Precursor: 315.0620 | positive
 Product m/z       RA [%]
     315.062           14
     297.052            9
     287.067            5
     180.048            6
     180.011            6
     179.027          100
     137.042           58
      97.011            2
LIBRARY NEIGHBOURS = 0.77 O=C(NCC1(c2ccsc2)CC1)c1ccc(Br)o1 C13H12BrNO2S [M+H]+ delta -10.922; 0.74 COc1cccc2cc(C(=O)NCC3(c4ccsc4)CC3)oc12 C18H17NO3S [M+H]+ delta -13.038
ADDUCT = [M+H]+
CANDIDATE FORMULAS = C16H14N2OS2 (-0.1 ppm), C15H16ClFO2S (+1.2 ppm), C12H14ClF3O4 (+4.6 ppm); 39 CHNOPSFCl formulas within 5 ppm
FORMULA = C16H14N2OS2
SMILES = O=C(NCC1(c2ccsc2)CC1)c1nc2ccccc2s1
INSTRUMENT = Orbitrap ID-X
COLLISION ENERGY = NCE 15
